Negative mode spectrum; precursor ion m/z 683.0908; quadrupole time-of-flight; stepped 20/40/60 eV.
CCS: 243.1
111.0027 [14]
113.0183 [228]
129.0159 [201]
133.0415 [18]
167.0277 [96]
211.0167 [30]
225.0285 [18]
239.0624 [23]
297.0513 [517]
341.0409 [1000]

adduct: [2M-H]-
neutral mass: 342.0486
formula: C14H12F2N2O4S
fragments: 297.0513 C13H11F2N2O2S-, 129.0159 C6H3F2O-, 113.0183 C4H5N2S-
rdbe: 9
smiles: c1(CNC(=O)C(C)Oc2ccc(F)c(F)c2)nc(C(=O)O)cs1
